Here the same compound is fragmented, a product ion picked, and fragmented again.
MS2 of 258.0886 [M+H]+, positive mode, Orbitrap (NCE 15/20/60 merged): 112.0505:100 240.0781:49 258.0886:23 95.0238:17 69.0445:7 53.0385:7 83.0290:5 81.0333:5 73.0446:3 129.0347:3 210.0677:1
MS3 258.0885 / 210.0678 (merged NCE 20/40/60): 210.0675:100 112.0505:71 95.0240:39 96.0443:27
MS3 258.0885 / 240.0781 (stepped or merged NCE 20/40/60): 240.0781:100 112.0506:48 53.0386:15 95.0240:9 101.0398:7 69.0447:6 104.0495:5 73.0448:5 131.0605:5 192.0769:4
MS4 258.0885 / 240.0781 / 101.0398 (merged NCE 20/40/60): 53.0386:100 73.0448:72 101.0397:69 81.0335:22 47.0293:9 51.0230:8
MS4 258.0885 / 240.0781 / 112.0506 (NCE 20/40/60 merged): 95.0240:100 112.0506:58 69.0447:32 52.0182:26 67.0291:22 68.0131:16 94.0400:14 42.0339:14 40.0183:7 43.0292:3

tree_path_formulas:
C10H13FN3O4+, minus CH4O2 gives C9H9FN3O2+
C10H13FN3O4+, minus H2O gives C10H11FN3O3+, minus C5H5N3O2 gives C5H6FO+
C10H13FN3O4+, minus H2O gives C10H11FN3O3+, minus C6H5FO2 gives C4H6N3O+
Q: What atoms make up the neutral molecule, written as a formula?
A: C10H12FN3O4
Q: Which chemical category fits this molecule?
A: Nucleoside and nucleotide analogues / Cyclopentyl nucleosides
Q: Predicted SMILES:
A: Nc1ccn(C2C(F)=C(CO)C(O)C2O)c(=O)n1
